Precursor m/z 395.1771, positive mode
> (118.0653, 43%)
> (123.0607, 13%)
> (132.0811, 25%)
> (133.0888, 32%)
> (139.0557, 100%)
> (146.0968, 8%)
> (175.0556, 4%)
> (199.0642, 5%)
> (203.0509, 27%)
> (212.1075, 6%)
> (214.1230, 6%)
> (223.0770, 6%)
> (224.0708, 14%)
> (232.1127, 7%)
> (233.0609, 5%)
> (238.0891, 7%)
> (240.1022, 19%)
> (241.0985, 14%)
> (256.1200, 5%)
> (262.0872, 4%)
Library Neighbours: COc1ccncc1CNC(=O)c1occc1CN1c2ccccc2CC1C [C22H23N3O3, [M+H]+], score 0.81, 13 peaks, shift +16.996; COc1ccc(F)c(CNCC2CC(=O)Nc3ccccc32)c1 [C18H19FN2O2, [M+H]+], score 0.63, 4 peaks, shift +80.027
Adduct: [M+H]+
Formula: C23H23FN2O3
Fragments: 203.0509 C12H8FO2+, 139.0557 C8H8FO+, 133.0888 C9H11N+, 132.0811 C9H10N+, 118.0653 C8H8N+
Smiles: CC1Cc2ccccc2N1Cc1ccoc1C(=O)NCc1ccc(F)c(CO)c1
Instrument: Bruker timsTOF Pro 2
Collision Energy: 40 eV
Ccs: 193.9
